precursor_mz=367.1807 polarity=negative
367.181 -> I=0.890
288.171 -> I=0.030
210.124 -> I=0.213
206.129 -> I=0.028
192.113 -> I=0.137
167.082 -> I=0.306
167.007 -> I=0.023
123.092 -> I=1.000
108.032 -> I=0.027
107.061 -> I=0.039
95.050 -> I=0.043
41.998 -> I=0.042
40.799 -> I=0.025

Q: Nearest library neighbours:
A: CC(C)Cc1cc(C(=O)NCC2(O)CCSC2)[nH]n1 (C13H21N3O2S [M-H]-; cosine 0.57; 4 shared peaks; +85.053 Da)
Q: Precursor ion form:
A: [M-H]-
Q: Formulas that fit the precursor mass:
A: C15H30F2N4S2 (-0.1 ppm), C17H28N4O3S (-0.6 ppm), C15H30FN2O5P (+0.9 ppm), C17H25F5N2O (-2.0 ppm); 25 CHNOPSFCl formulas within 5 ppm
Q: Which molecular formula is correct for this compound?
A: C17H28N4O3S
Q: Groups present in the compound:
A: amide; morpholine; imidazole
Q: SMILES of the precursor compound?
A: CN=S1(=O)CCC2(CC1)CN(C(=O)c1nc[nH]c1C(C)(C)C)CCO2
Q: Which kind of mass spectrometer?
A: Orbitrap ID-X
Q: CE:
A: merged NCE 20/45/60
